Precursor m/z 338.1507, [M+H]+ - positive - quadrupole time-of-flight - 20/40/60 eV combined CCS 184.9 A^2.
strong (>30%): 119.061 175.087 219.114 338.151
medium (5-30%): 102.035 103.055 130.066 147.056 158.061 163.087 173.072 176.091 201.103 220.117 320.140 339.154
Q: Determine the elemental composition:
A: C19H19N3O3
Q: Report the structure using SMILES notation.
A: CCn1c(=O)n(CC(O)COc2ccc(C#N)cc2)c2ccccc21
